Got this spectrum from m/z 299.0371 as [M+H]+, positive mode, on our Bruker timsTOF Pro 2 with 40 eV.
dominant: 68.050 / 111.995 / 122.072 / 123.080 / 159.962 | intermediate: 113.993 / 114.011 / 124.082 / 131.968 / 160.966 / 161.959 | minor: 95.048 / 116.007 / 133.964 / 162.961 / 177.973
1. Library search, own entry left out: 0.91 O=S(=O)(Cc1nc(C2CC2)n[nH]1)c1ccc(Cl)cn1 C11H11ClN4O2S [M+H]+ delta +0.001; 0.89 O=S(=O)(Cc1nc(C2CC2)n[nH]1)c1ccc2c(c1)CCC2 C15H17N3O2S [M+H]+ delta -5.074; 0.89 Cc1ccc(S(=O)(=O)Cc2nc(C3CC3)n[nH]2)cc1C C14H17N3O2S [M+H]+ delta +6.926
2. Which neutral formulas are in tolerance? C11H11ClN4O2S (+2.3 ppm), C11H13F3O2S2 (-3.6 ppm), C11H10F4O3S (+3.8 ppm), C6H13F3N2O4S2 (+9.9 ppm); 69 CHNOPSFCl formulas within 10 ppm
3. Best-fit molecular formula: C11H11ClN4O2S
4. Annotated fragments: 159.962 C5H3ClNOS+, 122.072 C6H8N3+, 111.995 C5H3ClN+
5. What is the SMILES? O=S(=O)(Cc1nc(C2CC2)n[nH]1)c1ncccc1Cl
